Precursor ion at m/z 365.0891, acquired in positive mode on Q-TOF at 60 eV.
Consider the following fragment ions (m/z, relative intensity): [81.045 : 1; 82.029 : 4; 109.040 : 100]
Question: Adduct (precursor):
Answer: [M+H]+
Question: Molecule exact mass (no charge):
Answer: 364.0806
Question: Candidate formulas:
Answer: C16H14F2N4O2S (+3.5 ppm), C14H24Cl2F2O2S (-6.6 ppm), C23H18Cl2 (+9.0 ppm); 139 CHNOPSFCl formulas within 10 ppm
Question: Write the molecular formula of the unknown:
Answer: C16H14F2N4O2S
Question: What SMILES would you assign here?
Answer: Cc1sc(NC(=O)c2cnn(C)c2)nc1-c1ccc(OC(F)F)cc1
